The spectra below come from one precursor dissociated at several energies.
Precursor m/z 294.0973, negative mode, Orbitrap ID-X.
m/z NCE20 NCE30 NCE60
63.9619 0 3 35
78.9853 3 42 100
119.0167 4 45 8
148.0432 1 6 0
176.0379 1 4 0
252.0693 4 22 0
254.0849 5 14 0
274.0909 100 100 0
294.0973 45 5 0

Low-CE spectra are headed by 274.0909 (C12H17FNO3S-); high-CE spectra are headed by 78.9853 (CH3O2S-).
How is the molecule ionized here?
[M-H]-
Exercise: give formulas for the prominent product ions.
274.0909 C12H17FNO3S-, 254.0849 C12H16NO3S-, 119.0167 C4H7O2S-, 78.9853 CH3O2S-, 63.9619 O2S-
Molecular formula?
C12H19F2NO3S
Structural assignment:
CS(=O)(=O)C1(CNC(=O)C2CCCC(F)(F)C2)CC1
